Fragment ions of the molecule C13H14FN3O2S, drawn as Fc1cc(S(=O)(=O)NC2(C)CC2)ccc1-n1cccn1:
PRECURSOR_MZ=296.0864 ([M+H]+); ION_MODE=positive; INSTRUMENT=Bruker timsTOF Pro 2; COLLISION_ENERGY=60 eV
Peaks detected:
strong (>30%): 108.038 115.042 135.048 142.053 [C9H6N2+] 161.051 [C9H6FN2+] 162.059
medium (5-30%): 94.022 [C6H3F+] 107.030 114.034 122.041 134.040 136.047
